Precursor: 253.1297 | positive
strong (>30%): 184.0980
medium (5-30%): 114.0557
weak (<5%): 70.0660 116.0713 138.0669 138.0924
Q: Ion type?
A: [M+H]+
Q: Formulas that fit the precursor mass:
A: C11H16N4O3 (+0.7 ppm), C8H17FN4O4 (-3.8 ppm), C9H13FN8 (-9.1 ppm); 10 CHNOPSFCl formulas within 10 ppm
Q: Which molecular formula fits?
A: C11H16N4O3
Q: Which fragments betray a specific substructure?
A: 70.0660 = pyrrolinium (proline/pyrrolidine immonium)
Q: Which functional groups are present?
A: carboxylic acid, amide, pyrrolidine
Q: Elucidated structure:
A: O=C(O)C1CCCN1C(=O)CCCn1cncn1
Q: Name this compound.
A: (2R)-1-[4-(1H-1,2,4-triazol-1-yl)butanoyl]pyrrolidine-2-carboxylic acid
Q: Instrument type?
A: Bruker timsTOF Pro 2
Q: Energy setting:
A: 20/40/60 eV combined
Q: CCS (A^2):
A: 151.1
